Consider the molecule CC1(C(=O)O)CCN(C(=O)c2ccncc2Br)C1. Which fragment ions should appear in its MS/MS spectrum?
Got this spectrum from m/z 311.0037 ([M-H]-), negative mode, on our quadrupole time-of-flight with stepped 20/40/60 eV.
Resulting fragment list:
- MID: 155.946 [C5H3BrN-],267.014 [C11H12BrN2O-]
- HIGH: 78.918 [Br-],311.003 [C12H12BrN2O3-]
